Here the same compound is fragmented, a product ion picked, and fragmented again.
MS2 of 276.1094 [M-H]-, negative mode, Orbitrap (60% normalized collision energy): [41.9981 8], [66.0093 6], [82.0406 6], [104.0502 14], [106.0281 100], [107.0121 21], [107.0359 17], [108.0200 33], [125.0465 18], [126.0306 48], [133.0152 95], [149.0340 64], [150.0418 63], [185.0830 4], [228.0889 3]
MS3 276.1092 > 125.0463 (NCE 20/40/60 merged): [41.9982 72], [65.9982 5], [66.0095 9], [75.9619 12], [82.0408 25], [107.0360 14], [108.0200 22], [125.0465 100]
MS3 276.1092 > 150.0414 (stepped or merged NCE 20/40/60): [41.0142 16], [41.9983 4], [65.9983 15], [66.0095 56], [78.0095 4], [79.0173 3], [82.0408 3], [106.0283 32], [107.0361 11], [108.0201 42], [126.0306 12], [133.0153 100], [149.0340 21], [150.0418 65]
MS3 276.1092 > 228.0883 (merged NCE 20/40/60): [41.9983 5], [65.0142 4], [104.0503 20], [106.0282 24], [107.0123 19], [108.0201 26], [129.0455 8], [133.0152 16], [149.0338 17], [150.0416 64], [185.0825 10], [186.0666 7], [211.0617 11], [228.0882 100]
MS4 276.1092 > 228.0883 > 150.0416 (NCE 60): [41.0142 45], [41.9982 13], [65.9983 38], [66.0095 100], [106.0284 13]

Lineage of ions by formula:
C12H14N5O3- -(C7H10O2)-> C5H4N5O-
C12H14N5O3- -(CH4O2)-> C11H10N5O- -(C6H6)-> C5H4N5O-
{"formula": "C12H15N5O3", "smiles": "C=C1C(CO)C(O)CC1n1cnc2c(=O)nc(N)[nH]c21", "name": "Entecavir"}
